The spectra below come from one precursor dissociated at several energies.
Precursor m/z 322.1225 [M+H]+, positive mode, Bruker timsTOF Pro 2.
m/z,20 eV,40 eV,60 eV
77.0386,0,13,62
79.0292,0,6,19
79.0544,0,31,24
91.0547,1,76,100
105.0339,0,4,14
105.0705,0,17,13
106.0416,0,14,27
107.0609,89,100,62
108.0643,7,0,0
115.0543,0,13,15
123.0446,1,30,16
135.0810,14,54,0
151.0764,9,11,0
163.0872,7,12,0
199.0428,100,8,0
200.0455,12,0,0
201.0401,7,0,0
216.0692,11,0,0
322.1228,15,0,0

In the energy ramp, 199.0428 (C9H11O3S+) starts as the base peak and 91.0547 (C7H7+) ends as it.
Key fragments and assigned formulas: 216.0692 C9H14NO3S+, 199.0428 C9H11O3S+, 135.0810 C9H11O+, 115.0543 C9H7+, 107.0609 C6H7N2+, 106.0416 C5H4N3+, 105.0705 C8H9+, 105.0339 C7H5O+
State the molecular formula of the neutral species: C15H19N3O3S
Canonical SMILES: c1cc(S(=O)(=O)NC(C)c2cnccn2)cc(C)c1OCC
